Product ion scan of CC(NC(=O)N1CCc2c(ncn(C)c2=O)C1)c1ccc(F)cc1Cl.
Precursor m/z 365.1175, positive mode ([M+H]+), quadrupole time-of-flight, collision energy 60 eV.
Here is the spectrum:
BIG PEAKS (over 30%)	101.039	102.047	121.045	137.016	157.022
MID-SIZE PEAKS (5 to 30%)	65.039	75.023	80.050	92.050	108.045	122.053	129.046	137.071	149.072
Collision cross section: 185.6
